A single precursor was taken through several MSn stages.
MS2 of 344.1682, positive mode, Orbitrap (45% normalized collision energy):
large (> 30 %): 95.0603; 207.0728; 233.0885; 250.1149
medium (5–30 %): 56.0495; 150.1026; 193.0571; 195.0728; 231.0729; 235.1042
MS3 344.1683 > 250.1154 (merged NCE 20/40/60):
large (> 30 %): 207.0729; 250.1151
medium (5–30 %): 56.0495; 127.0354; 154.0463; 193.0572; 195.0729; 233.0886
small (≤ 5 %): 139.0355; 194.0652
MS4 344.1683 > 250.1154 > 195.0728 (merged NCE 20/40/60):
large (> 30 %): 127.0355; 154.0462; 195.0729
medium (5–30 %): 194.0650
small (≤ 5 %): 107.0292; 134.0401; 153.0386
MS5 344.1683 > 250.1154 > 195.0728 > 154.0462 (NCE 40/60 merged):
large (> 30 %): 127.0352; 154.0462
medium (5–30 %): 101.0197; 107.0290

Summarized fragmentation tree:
C18H20F2N5+ -(C5H6N2)-> C13H14F2N3+ -(C3H5N)-> C10H9F2N2+ -(C2H3N)-> C8H6F2N+
1. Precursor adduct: [M+H]+
2. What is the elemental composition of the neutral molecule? C18H19F2N5
3. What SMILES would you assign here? C1Cc2nc(-c3ccc(F)cc3F)cn2CC1NCc1[nH]ncc1C
